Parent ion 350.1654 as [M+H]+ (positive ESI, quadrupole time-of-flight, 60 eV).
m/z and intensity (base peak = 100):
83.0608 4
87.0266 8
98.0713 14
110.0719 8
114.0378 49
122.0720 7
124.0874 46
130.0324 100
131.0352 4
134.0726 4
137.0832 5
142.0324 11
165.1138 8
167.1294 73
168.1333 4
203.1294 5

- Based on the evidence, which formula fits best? C16H23N5O2S
- Propose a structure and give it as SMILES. Cc1sc(=O)n(CCC(=O)N2CCN(c3nccn3C)CC2)c1C
- Structure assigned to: 4,5-dimethyl-3-{3-[4-(1-methyl-1H-imidazol-2-yl)piperazin-1-yl]-3-oxopropyl}-2,3-dihydro-1,3-thiazol-2-one
